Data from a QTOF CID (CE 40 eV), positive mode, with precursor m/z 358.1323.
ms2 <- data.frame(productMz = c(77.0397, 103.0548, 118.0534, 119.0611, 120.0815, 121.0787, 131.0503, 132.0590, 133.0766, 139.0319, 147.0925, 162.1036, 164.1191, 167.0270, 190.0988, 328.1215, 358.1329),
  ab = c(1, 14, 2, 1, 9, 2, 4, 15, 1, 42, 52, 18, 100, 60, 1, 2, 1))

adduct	[M+H]+
formula	C19H20ClN3O2
precursor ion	C19H21ClN3O2+
groups	amide; benzene ring; piperidine; pyrimidine; aryl chloride
smiles	O=C(C1COc2ccc(Cl)cc2C1)N1CCC(c2ccncn2)CC1
